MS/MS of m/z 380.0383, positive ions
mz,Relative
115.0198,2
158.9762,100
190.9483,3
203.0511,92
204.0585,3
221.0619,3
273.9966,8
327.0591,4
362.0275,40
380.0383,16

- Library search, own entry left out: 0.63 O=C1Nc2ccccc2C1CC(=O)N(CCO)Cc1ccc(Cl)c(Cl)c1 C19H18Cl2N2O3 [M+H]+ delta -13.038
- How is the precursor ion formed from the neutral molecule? [M+H]+
- Formulas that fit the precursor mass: C15H8ClF6N3 (-0.2 ppm), C18H12F3NOS2 (-0.6 ppm), C17H15Cl2N3OS (-0.7 ppm), C11H12F2N5O4PS (-1.4 ppm), C10H15ClFNO11 (-2.0 ppm); 85 CHNOPSFCl formulas within 5 ppm
- Molecular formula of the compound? C17H15Cl2N3OS
- NEUTRAL_LOSSES: H2O (water) to 362.0275
- Double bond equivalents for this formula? 11
- Substructures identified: alcohol, thioether, benzene ring, aryl chloride
- Propose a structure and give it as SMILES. Cn1c(SCc2c(Cl)cccc2Cl)nnc1C(O)c1ccccc1
- Putative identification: {5-[(2,6-dichlorobenzyl)sulfanyl]-4-methyl-4H-1,2,4-triazol-3-yl}(phenyl)methanol
- Instrument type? Orbitrap ID-X
- Collision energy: NCE 30%
